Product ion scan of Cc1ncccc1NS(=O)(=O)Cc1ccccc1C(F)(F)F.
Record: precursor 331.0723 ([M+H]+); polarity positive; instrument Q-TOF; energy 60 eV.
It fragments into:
BIG PEAKS [> 30 %]: 80.050 [C5H6N+], 107.061 [C6H7N2+], 108.069 [C6H8N2+] | MID-SIZE PEAKS [5–30 %]: 81.057, 91.042 [C6H5N+], 109.045 [C7H6F+], 137.017 [C6H5N2S+], 159.042 [C8H6F3+] | SMALL PEAKS [≤ 5 %]: 79.042 [C5H5N+], 92.049 [C6H6N+], 93.046, 119.029 [C8H4F+]
CCS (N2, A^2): 165.7
